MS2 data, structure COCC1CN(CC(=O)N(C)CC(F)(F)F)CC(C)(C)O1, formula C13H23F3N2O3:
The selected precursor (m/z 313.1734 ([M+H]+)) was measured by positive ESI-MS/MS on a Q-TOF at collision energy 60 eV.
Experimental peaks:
{126.053  100 <C4H7F3N+>, 98.097  28 <C6H12N+>, 84.082  25 <C5H10N+>, 76.057  9 <C3H7FN+>, 114.053  7 <C3H7F3N+>, 96.082  6 <C6H10N+>, 82.066  4 <C5H8N+>, 108.082  3, 83.073  3 <C5H9N+>, 172.134  2 <C9H18NO2+>, 154.049  2 <C7H8NO3+>}
